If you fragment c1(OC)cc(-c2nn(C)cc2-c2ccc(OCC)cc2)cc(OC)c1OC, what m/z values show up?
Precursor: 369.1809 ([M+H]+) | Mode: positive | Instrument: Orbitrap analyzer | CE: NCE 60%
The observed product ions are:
S, > 30 %: [146.0599; 148.0756; 237.1027; 251.0822; 251.1183; 265.0977; 279.1136; 293.0926; 293.1295; 307.1082; 311.1401; 339.1349]
